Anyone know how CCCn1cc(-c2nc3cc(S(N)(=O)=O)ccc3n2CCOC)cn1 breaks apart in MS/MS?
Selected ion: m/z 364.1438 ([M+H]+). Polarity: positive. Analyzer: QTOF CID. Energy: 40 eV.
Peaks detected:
225.1149|11 <C13H13N4+>
226.1214|20
264.0565|48 <C10H10N5O2S+>
284.1639|15 <C16H20N4O+>
306.1032|97 <C13H16N5O2S+>
322.0975|21 <C13H16N5O3S+>
332.1186|10 <C15H18N5O2S+>
364.1453|100 <C16H22N5O3S+>
CCS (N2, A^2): 191.6
